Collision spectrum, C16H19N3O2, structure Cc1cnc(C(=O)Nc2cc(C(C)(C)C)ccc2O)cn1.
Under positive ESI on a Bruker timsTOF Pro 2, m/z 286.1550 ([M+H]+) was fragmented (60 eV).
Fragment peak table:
    93.0454;64 [C5H5N2+]
    120.0568;5 [C6H6N3+]
    133.0653;6 [C9H9O+]
    211.0746;9
    212.0821;10 [C12H10N3O+]
    224.1183;10 [C14H14N3+]
    238.0984;17 [C14H12N3O+]
    252.1142;100 [C15H14N3O+]
